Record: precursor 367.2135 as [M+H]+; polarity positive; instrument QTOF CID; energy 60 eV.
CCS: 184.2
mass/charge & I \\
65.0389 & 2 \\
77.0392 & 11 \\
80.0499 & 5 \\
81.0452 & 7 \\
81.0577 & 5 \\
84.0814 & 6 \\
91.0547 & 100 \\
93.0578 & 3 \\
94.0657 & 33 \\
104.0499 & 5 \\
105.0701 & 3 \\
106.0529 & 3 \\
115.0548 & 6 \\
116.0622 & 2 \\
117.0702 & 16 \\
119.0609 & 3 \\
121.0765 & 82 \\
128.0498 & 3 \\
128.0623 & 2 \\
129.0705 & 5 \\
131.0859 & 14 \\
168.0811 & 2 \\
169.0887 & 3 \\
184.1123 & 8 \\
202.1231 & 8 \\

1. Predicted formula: C21H26N4O2
2. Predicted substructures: amide; benzene ring; piperidine; pyrazole
3. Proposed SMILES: CC1CCN(C(=O)C(=O)NC2CCc3cn[nH]c3C2)CC1c1ccccc1
